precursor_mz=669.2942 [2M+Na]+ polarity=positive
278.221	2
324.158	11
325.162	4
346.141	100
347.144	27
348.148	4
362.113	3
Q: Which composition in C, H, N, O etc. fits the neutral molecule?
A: C20H21NO3
Q: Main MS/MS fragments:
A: 346.141 C20H21NNaO3+
Q: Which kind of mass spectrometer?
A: Bruker timsTOF Pro 2
Q: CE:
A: 20 eV
Q: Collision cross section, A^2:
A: 263.1
